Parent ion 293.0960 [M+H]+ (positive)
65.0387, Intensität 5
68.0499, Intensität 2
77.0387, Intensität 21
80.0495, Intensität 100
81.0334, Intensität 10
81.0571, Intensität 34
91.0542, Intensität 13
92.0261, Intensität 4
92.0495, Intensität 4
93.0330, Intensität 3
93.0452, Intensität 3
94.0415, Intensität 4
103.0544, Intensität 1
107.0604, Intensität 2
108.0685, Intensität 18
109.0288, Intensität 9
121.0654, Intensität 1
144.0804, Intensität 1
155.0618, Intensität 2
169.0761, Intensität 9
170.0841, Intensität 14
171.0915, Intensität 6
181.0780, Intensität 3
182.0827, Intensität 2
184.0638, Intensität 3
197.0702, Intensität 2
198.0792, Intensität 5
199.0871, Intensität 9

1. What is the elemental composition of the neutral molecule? C14H16N2O3S
2. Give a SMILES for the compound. C(C)Oc1ccc(S(=O)(=O)Nc2cc(C)ccn2)cc1
3. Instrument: Bruker timsTOF Pro 2
4. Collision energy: 60 eV
5. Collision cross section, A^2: 169.0
